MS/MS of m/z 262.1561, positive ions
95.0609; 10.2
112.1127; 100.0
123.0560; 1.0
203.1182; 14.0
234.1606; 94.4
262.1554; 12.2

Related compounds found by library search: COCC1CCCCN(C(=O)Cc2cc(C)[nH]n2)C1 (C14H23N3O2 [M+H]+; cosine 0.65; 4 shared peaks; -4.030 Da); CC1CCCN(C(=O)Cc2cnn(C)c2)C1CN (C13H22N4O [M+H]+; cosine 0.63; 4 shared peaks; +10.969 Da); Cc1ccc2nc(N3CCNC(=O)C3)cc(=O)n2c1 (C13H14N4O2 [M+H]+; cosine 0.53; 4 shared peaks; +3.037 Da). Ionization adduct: [M+H-CH3OH]+. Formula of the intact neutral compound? C15H23N3O3. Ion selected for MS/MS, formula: C14H20N3O2+. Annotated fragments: 234.1606 C13H20N3O+, 203.1182 C12H15N2O+, 112.1127 C7H14N+, 95.0609 C5H7N2+. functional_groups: ester; amide; methoxy; pyrazole. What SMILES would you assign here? COC(=O)C1(N(C)C(=O)Cc2cc(C)[nH]n2)CCCCC1. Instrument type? Bruker timsTOF Pro 2. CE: 20 eV.
